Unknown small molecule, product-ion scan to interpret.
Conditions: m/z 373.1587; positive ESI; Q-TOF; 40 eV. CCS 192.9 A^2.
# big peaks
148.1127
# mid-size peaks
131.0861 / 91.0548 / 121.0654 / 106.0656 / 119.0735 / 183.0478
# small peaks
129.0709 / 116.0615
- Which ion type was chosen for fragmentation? [M+H]+
- Molecular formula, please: C20H24N2O3S
- Connectivity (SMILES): c1cccc(C2(CNC(=O)NC(C)c3ccc(S(C)(=O)=O)cc3)CC2)c1
